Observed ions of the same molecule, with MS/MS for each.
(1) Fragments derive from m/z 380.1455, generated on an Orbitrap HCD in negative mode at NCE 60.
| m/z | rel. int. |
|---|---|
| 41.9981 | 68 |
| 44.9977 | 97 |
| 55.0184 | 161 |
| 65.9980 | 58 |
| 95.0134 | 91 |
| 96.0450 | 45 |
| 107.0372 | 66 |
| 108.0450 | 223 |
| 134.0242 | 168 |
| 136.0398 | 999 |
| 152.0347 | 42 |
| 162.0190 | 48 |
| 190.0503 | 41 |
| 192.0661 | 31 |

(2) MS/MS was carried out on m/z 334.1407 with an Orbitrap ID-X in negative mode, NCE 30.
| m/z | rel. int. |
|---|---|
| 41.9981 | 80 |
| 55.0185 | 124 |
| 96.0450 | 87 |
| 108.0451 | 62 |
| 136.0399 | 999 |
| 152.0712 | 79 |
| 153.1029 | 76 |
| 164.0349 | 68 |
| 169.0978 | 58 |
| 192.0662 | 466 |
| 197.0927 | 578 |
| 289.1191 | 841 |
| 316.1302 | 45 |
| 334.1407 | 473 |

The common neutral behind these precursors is 335.1473 from 380.1455 as [M+HCOO]-; 335.1480 from 334.1407 as [M-H]-.
- Anyone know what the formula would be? C16H21N3O5
- Major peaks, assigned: from the [M+HCOO]- precursor, 136.0398 C7H6NO2-, 134.0242 C7H4NO2-, 108.0450 C6H6NO-, 55.0184 C3H3O-, 44.9977 CHO2-
- Annotation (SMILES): CC(C(=O)Nc1ccc2c(c1)OCO2)N1CCCC(O)(C(N)=O)C1
